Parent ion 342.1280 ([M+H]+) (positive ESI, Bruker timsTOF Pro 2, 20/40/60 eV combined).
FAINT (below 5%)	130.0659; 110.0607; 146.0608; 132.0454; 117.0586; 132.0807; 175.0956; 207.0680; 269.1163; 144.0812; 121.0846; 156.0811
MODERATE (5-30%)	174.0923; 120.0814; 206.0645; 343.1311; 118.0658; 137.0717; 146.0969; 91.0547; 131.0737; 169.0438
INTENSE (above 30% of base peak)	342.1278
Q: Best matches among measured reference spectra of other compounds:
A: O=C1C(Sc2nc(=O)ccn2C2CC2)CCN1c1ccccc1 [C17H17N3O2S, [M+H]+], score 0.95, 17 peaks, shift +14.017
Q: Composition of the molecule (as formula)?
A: C18H19N3O2S
Q: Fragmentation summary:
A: 206.0645 C11H12NOS+; 174.0923 C11H12NO+; 137.0717 C7H9N2O+; 120.0814 C8H10N+; 118.0658 C8H8N+
Q: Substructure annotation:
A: lactam, thioether, benzene ring, pyrimidine
Q: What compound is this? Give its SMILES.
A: Cc1ccc(N2CCC(Sc3nc(=O)ccn3C3CC3)C2=O)cc1
